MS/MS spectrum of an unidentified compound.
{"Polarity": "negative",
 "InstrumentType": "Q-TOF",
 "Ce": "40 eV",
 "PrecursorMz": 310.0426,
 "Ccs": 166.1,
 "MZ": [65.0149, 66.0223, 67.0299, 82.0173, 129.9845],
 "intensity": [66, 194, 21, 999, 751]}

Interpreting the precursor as [M-H]- gives M = 310.0426 + 1.0073, i.e. 311.0499 Da.
Formula: C13H14ClN3O2S, +1.1 ppm, RDBE 8 (one of 70 candidates at 10 ppm).
Major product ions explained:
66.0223 C3H2N2-, loss of C10H11ClNO2S
65.0149 C3HN2-, loss of C10H12ClNO2S
On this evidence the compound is 7-chloro-1-(1H-imidazole-4-sulfonyl)-2,3,4,5-tetrahydro-1H-1-benzazepine (C13H14ClN3O2S), SMILES C1CCN(S(=O)(=O)c2c[nH]cn2)c2ccc(Cl)cc2C1.
